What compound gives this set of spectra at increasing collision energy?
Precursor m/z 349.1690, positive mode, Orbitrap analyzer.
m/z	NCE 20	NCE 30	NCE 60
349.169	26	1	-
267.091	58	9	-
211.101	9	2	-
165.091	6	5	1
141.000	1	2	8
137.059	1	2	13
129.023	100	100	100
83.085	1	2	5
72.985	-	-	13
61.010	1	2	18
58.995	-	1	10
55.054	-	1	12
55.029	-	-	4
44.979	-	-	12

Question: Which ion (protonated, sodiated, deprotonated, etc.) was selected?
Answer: [M+H]+
Question: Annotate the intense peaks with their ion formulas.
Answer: 267.091 C11H15N4O2S+, 137.059 C8H9O2+, 129.023 C3H5N4S+, 61.010 C2H5S+, 55.054 C4H7+, 44.979 CHS+
Question: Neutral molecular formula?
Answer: C17H24N4O2S
Question: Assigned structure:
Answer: CCOc1ccc(OCCSc2nnnn2C2CCCCC2)cc1
